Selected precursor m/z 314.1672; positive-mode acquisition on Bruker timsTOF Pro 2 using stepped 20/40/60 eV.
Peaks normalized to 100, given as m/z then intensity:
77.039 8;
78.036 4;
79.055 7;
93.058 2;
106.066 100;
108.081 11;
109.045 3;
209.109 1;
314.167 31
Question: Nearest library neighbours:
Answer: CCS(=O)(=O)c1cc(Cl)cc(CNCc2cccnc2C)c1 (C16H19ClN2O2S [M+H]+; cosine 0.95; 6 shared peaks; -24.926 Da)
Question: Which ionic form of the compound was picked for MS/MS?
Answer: [M+H]+
Question: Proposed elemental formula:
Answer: C18H20FN3O
Question: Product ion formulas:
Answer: 109.045 C7H6F+, 108.081 C7H10N+
Question: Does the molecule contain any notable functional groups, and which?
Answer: lactam; secondary amine; benzene ring; pyridine; aryl fluoride
Question: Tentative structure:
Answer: Cc1ncccc1CNC1CCN(Cc2ccc(F)cc2)C1=O
Question: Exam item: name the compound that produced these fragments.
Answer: 1-[(4-fluorophenyl)methyl]-3-{[(2-methylpyridin-3-yl)methyl]amino}pyrrolidin-2-one
